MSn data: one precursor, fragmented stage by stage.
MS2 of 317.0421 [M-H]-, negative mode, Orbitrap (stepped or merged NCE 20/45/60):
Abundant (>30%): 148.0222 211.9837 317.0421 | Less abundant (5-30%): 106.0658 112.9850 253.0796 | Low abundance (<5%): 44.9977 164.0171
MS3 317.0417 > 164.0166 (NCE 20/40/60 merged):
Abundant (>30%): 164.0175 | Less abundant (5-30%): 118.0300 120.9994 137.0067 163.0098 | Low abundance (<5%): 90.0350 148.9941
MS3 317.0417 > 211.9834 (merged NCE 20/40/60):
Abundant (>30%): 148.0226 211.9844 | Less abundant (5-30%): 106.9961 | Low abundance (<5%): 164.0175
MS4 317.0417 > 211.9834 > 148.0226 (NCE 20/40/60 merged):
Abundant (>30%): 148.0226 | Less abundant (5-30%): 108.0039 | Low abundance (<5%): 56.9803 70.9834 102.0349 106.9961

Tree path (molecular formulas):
C15H13N2O2S2- -(C7H7N)-> C8H6NO2S2- -(O2S)-> C8H6NS-
Best-fit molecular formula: C15H14N2O2S2. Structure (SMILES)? c1cccc(C)c1NS(=O)(=O)c1ccc2nc(C)sc2c1.
